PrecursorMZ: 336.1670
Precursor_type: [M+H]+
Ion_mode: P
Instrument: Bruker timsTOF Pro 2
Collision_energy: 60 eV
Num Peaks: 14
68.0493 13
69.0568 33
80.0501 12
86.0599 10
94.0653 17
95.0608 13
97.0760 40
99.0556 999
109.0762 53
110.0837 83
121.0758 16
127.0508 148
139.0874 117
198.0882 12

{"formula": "C15H21N5O4", "groups": "amide, imide, urea, morpholine, pyrazole", "smiles": "C1COCC(c2c(C)n[nH]c2C)N1C(=O)CN1C(=O)CN(C)C1=O"}
